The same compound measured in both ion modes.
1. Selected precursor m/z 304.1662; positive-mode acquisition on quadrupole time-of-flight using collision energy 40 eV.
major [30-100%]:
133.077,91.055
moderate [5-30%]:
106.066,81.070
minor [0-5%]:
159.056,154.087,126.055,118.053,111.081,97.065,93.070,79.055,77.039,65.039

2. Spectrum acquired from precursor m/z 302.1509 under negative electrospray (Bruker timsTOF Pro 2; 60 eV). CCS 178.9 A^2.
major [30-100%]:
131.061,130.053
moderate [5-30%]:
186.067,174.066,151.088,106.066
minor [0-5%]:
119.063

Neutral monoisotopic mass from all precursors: 303.1589 from 304.1662 as [M+H]+, 303.1582 from 302.1509 as [M-H]-.
FORMULA: C16H21N3O3
FRAGMENTS: from the [M+H]+ precursor, 133.077 C8H9N2+, 106.066 C7H8N+, 91.055 C7H7+, 81.070 C6H9+, 79.055 C6H7+
SMILES: Cc1ccc(-c2noc(NCC3(CCO)CCOC3)n2)cc1
